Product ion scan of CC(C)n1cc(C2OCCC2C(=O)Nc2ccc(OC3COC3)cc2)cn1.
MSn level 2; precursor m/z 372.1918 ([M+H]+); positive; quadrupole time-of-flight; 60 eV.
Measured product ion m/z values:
+++ (above 30% of base peak): [81.047,94.066,107.062,108.045,121.077,139.087,214.097]
++ (5-30%): [77.039,80.051,91.055,93.058,95.061,104.050,106.053,109.077,119.062,122.061,134.061,146.061,244.108]
CCS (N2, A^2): 198.0
